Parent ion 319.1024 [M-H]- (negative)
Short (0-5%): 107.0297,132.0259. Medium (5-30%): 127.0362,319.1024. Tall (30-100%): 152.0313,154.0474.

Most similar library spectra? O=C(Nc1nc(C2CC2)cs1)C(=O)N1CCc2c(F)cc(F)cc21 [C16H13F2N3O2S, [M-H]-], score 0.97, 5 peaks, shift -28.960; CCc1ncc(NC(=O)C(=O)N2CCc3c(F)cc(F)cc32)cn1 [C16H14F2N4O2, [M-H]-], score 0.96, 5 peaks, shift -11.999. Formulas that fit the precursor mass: C15H14F2N4O2 (+3.7 ppm), C17H20O4S (+4.5 ppm), C15H22F2OS2 (+5.2 ppm); 58 CHNOPSFCl formulas within 10 ppm. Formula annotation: C15H14F2N4O2. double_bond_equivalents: 10. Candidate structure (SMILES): Cc1cc(NC(=O)C(=O)N2CCc3c(F)cc(F)cc32)nn1C. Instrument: Bruker timsTOF Pro 2. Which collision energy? 20/40/60 eV combined. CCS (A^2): 178.8.
